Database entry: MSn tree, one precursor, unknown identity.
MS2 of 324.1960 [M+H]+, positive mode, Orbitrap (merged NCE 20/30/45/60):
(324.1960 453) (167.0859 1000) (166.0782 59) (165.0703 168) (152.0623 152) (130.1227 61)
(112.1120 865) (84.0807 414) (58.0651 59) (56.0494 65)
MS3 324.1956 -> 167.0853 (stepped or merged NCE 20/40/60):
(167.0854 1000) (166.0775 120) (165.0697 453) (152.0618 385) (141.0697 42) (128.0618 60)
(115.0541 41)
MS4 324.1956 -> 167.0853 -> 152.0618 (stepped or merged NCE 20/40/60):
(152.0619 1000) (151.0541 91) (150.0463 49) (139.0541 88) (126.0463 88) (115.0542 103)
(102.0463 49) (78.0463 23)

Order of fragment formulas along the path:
C21H26NO2+ -(C8H15NO2)-> C13H11+ -(CH3)-> C12H8+
Determine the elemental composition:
C21H25NO2
Structure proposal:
CCN1CCCC(OC(=O)C(c2ccccc2)c2ccccc2)C1
Which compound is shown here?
piperidolate
